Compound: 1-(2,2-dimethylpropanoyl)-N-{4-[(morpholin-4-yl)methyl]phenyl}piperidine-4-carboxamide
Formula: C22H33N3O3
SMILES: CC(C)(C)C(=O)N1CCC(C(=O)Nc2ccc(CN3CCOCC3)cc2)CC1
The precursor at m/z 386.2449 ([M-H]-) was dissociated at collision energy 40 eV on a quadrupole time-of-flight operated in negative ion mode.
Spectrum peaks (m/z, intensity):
mz = 386.247 h = 100 assignment = C22H32N3O3-, mz = 100.077 h = 88 assignment = C5H10NO-, mz = 191.119 h = 82 assignment = C11H15N2O-, mz = 168.140 h = 61 assignment = C10H18NO-, mz = 300.186 h = 44 assignment = C18H24N2O2-, mz = 285.161 h = 37 assignment = C17H21N2O2-, mz = 166.124 h = 33 assignment = C10H16NO-, mz = 194.118 h = 27 assignment = C11H16NO2-, mz = 104.051 h = 27 assignment = C7H6N-, mz = 93.035 h = 14 assignment = C6H5O-, mz = 150.127 h = 3 assignment = C10H16N-, mz = 132.048 h = 3 assignment = C8H6NO-
